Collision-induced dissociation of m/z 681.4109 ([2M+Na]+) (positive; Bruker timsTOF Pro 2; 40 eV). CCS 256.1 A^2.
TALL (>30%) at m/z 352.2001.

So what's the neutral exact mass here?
329.2103
Determine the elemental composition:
C19H27N3O2
Write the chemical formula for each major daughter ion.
352.2001 C19H27N3NaO2+
